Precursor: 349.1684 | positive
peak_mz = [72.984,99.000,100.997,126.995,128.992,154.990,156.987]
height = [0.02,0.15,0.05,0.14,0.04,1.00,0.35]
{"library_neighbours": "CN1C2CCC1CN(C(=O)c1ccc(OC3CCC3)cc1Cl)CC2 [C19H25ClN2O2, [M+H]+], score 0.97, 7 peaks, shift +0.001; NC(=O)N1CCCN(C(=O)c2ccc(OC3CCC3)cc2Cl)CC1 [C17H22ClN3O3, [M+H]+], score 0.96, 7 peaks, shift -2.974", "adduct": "[M+H]+", "formula": "C19H25ClN2O2", "fragments": "154.990 C7H4ClO2+, 126.995 C6H4ClO+, 99.000 C5H4Cl+", "smiles": "O=C(NCC1CCN(C2CC2)C1)c1ccc(OC2CCC2)cc1Cl", "instrument": "Bruker timsTOF Pro 2", "collision_energy": "60 eV", "ccs": "188.2"}
